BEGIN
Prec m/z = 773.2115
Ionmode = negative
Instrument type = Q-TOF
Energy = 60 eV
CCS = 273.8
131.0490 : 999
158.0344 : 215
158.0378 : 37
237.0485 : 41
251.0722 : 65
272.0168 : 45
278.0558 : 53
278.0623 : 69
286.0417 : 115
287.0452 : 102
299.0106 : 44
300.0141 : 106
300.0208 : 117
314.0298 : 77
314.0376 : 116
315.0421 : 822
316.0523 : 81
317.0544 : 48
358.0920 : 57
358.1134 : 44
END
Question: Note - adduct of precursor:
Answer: [2M-H]-
Question: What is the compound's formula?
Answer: C18H18ClN5O3
Question: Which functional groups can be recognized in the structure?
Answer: amide, methoxy, benzene ring, aryl chloride
Question: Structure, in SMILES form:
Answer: COc1cc(C(=O)Nc2cccc(-n3cnnn3)c2)cc(Cl)c1OC(C)C
